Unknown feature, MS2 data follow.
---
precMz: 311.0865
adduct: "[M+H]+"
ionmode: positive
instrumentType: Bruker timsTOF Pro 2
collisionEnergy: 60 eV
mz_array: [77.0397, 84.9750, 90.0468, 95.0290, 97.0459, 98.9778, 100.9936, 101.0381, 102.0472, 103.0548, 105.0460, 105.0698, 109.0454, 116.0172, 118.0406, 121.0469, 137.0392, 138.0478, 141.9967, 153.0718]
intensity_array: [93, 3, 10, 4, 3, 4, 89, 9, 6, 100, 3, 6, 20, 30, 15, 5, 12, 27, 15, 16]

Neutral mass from [M+H]+: 311.0865 - 1.0073 = 310.0792 Da.
Taking C14H15FN2O3S from the 64 candidates at 10 ppm (+1.6 ppm error, RDBE 8).
Product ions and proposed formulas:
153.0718 C9H10FO+, loss of C5H6N2O2S
138.0478 C8H7FO+, loss of C6H9N2O2S
118.0406 C8H6O+, loss of C6H10FN2O2S
109.0454 C7H6F+, loss of C7H10N2O3S; fluorobenzyl
103.0548 C8H7+, loss of C6H9FN2O3S
Fragments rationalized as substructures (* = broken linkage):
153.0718 *C(C)c1c(F)cccc1OC
Verdict: COc1cc(C(=O)NC(C)c2c(F)cccc2OC)sn1 (formula C14H15FN2O3S).
